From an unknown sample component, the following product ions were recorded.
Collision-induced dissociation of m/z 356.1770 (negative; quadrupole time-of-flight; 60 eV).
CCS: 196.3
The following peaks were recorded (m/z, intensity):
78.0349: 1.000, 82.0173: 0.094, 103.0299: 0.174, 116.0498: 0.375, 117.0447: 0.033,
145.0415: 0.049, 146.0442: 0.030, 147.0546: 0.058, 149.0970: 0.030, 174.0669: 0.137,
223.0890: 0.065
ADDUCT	[M-H]-
NEUTRAL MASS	357.1841
FORMULA	C23H23N3O
GROUPS	amide; tertiary amine; benzene ring; pyridine; pyrrolidine
SMILES	O=C(NC1CN(Cc2ccccc2)CC1c1ccccc1)c1cccnc1
